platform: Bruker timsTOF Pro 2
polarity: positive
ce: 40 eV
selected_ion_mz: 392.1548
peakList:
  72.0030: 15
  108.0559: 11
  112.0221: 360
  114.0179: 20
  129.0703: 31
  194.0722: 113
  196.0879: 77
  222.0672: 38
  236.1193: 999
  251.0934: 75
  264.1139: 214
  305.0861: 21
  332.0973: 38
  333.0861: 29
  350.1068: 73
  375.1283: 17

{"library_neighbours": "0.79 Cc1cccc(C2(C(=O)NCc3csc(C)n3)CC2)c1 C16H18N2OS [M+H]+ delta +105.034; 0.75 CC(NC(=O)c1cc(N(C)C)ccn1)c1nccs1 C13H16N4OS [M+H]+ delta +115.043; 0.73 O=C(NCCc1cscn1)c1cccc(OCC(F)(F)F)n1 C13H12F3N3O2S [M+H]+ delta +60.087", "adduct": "[M+H]+", "candidate_formulas": "C11H26ClN5O8 (+1.4 ppm), C18H19F6N3 (-2.0 ppm), C21H21N5OS (+2.2 ppm), C12H20F2N9O2P (+7.6 ppm), C14H26N5O4PS (+8.2 ppm); 109 CHNOPSFCl formulas within 10 ppm", "formula": "C21H21N5OS", "fragments": "264.1139 C16H14N3O+; 236.1193 C15H14N3+; 112.0221 C5H6NS+", "smiles": "n1(C(C)C)ncc2c(C(=O)NCc3nc(C)cs3)cc(-c3ccccc3)nc21"}
